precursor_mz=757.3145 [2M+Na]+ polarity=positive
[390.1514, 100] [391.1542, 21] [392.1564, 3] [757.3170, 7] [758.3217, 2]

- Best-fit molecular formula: C17H20F3N5O
- Which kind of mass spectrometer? Bruker timsTOF Pro 2
- Energy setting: 20 eV
- CCS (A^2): 271.2
